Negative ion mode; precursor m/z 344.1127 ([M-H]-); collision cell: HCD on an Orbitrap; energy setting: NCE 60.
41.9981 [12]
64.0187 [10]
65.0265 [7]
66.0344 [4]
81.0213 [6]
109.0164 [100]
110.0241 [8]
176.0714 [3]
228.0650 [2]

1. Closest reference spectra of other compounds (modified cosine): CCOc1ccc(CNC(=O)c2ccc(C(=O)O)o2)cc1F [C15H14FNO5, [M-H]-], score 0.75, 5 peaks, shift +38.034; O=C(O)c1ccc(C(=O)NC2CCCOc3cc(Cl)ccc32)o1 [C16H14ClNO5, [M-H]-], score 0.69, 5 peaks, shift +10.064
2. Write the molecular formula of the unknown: C18H19NO6
3. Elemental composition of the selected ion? C18H18NO6-
4. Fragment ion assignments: 110.0241 C5H4NO2-; 109.0164 C5H3NO2-; 65.0265 C4H3N-; 64.0187 C4H2N-; 41.9981 CNO-
5. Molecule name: 5-{[(5-ethoxy-2-methyl-2,3-dihydro-1-benzofuran-6-yl)methyl]carbamoyl}furan-2-carboxylic acid
6. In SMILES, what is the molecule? c12cc(OCC)c(CNC(=O)c3ccc(C(=O)O)o3)cc1OC(C)C2
